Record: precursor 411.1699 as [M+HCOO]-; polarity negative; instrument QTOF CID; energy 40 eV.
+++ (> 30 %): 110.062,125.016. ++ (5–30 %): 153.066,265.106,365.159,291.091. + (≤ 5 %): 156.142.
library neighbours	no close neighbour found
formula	C19H27ClN2O3
fragments	291.091 C15H16ClN2O2-, 153.066 C7H9N2O2-, 125.016 C7H6Cl-, 110.062 C6H8NO-
groups	amide; carbamate; benzene ring; piperidine; aryl chloride
smiles	CC(C)(C)OC(=O)N1CCCC(C(=O)NCCc2ccc(Cl)cc2)C1
